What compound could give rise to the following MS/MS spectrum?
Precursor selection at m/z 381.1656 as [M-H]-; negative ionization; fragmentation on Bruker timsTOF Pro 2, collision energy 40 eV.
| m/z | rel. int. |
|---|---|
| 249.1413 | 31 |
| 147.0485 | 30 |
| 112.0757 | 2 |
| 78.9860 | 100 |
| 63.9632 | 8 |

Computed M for [M-H]-: 381.1656 + 1.0073 = 382.1729
Mass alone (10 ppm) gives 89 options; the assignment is C19H27FN2O3S, error +0.6 ppm, RDBE 7.
Fragment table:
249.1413 C14H18FN2O-, loss of C5H8O2S
147.0485 C6H11O2S-, loss of C13H15FN2O
78.9860 CH3O2S-, loss of C18H23FN2O
63.9632 O2S-, loss of C19H26FN2O
Which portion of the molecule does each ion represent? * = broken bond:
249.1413 *CC(=O)NC1CCN(Cc2ccc(F)cc2)CC1
147.0485 *CS(=O)(=O)C1CCCC1
78.9860 *CS(*)(=O)=O
Pretty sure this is O=C(CS(=O)(=O)C1CCCC1)NC1CCN(Cc2ccc(F)cc2)CC1 - formula checks out as C19H27FN2O3S.
